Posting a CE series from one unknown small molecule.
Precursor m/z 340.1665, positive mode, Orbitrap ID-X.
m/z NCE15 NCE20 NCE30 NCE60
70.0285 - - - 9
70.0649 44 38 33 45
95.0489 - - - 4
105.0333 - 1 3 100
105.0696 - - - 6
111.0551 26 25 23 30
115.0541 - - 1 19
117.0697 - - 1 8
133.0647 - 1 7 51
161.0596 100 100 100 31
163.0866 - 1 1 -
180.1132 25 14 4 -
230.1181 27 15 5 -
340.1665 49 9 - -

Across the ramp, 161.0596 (C10H9O2+) is the base peak at the low end and 105.0333 (C7H5O+) at the high end.
Name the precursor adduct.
[M+H]+
Major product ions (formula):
230.1181 C14H16NO2+; 180.1132 C9H14N3O+; 161.0596 C10H9O2+; 133.0647 C9H9O+; 115.0541 C9H7+; 111.0551 C5H7N2O+; 105.0333 C7H5O+; 70.0649 C4H8N+
Identify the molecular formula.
C19H21N3O3
Which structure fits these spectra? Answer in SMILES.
Cc1nccc(OC2CCN(C(=O)CCC(=O)c3ccccc3)C2)n1
